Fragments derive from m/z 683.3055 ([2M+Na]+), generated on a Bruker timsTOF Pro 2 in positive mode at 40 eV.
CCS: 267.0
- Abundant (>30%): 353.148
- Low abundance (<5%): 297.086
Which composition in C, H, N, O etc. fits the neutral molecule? C18H22N2O4
Parent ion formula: C36H44N4NaO8+
Suggested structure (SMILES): CCC(C)c1cc(C(=O)NC(Cc2ccccc2)C(=O)OC)on1
